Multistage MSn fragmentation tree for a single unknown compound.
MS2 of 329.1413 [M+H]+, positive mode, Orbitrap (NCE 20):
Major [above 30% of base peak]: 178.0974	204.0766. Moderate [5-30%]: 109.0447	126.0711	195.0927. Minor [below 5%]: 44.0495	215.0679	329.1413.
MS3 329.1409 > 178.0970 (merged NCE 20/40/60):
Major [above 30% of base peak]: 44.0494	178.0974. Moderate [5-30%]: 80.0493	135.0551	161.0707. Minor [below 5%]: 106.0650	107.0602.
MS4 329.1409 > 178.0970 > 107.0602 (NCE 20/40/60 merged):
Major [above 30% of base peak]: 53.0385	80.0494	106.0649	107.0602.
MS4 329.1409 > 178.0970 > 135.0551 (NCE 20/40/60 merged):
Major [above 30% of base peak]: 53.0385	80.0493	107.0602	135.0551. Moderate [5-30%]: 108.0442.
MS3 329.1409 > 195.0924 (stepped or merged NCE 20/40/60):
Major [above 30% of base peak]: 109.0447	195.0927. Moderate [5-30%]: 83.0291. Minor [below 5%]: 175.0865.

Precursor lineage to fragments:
C17H18FN4O2+ -(C8H6FNO)-> C9H12N3O+ -(C3H5NO)-> C6H7N2+
C17H18FN4O2+ -(C8H6FNO)-> C9H12N3O+ -(C2H5N)-> C7H7N2O+
C17H18FN4O2+ -(C7H6N2O)-> C10H12FN2O+
FORMULA	C17H17FN4O2
SMILES	O=C(NCCn1cc(-c2ccco2)cn1)NCc1ccc(F)cc1
